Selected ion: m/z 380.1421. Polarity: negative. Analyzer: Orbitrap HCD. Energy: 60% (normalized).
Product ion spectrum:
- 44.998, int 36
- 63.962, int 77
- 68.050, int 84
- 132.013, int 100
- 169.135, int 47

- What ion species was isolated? [M+Cl]-
- Formula: C15H27N3O4S
- Give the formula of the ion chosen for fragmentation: C15H27ClN3O4S-
- What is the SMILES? CC(C)N1C(=O)CN(C(=O)CC2(C)CCS(=O)(=O)N2)CC1(C)C
